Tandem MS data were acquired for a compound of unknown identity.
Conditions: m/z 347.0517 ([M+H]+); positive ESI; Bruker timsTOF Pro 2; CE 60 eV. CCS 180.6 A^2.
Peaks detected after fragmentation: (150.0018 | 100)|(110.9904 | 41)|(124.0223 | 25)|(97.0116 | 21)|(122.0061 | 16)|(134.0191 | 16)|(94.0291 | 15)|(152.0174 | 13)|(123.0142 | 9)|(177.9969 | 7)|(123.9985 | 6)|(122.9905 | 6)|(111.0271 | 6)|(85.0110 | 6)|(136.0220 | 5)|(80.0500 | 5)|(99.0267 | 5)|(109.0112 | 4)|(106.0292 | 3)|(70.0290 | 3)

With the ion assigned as [M+H]+, the free molecule has mass 347.0517 - 1.0073 = 346.0444.
formula_candidates=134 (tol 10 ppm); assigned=C16H14N2O3S2; error=-0.5 ppm; rdbe=11
Peak-by-peak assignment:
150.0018 C7H4NOS+, loss of C9H11NO2S
134.0191 C8H6S+, loss of C8H9N2O3S
124.0223 C6H6NS+, loss of C10H9NO3S
122.0061 C6H4NS+, loss of C10H11NO3S
110.9904 C5H3OS+, loss of C11H12N2O2S
97.0116 C5H5S+, loss of C11H10N2O3S
94.0291 C5H4NO+, loss of C11H11NO2S2
Explained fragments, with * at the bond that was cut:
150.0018 *c1cnc(-c2ccco2)s1
110.9904 *OC(*)c1ccsc1
97.0116 *C(*)c1ccsc1
Annotated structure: 4-[2-(furan-2-yl)-1,3-thiazole-5-carbonyl]-2-(thiophen-3-yl)morpholine (C16H14N2O3S2), O=C(c1cnc(-c2ccco2)s1)N1CCOC(c2ccsc2)C1
